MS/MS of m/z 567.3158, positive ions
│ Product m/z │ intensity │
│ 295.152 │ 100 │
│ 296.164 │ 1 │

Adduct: [2M+Na]+
Neutral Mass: 272.1637
Formula: C15H20N4O
Instrument: Bruker timsTOF Pro 2
Collision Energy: 40 eV
Ccs: 236.7
